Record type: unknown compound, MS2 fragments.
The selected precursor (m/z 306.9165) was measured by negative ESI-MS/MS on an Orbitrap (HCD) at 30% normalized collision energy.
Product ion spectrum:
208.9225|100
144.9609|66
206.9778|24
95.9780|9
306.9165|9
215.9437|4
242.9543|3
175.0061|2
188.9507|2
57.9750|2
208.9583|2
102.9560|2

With [M-H]- as the ion type, we get M = 306.9165 + 1.0073 = 307.9238.
We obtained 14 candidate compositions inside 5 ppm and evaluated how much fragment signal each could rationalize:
C6H4Cl2F2N2O4S +0.3 ppm, 84%
C7H8Cl2FO4PS -1.4 ppm, 99%
C8H6ClN2O3PS2 -2.7 ppm, 99%
C9H6Cl2N2O2S2 -3.2 ppm, 99%
Fragment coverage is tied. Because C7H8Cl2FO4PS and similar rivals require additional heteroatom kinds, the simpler C9H6Cl2N2O2S2 is chosen (-3.2 ppm; RDBE 7).
Fragment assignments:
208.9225 C6H3Cl2O2S-, loss of C3H2N2S
144.9609 C6H3Cl2-, loss of C3H2N2O2S2
Bond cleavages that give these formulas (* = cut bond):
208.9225 *S(=O)(=O)c1cc(Cl)ccc1Cl
144.9609 *c1cc(Cl)ccc1Cl
Output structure c1c(Cl)ccc(Cl)c1S(=O)(=O)Nc1nccs1, formula C9H6Cl2N2O2S2.
